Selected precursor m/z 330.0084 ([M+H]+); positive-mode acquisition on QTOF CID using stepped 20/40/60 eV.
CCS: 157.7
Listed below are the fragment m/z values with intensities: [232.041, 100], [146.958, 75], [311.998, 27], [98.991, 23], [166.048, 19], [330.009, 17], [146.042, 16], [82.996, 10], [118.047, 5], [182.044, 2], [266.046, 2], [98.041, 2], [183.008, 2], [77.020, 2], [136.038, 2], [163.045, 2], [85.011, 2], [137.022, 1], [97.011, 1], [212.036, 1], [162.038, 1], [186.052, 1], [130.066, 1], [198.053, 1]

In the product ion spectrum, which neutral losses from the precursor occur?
H2O (water) to 311.998
Which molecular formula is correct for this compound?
C10H10F3NO4S2
Deduced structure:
O=C(O)C1(C(F)(F)F)CCN(S(=O)(=O)c2cccs2)C1
